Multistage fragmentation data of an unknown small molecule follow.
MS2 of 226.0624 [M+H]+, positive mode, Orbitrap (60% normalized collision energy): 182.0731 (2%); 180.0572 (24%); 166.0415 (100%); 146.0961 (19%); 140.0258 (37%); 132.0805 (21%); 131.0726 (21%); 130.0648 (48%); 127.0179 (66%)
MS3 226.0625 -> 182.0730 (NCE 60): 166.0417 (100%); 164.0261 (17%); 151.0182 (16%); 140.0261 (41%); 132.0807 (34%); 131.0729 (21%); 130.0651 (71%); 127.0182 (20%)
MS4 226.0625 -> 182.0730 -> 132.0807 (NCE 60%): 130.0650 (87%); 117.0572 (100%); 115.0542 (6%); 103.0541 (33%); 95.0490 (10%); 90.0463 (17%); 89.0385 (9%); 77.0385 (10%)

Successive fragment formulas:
C11H13ClNO2+ -(CO2)-> C10H13ClN+ -(CH3Cl)-> C9H10N+
{"formula": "C11H12ClNO2", "smiles": "CC1(C)C(C(=O)O)C1c1ccncc1Cl"}
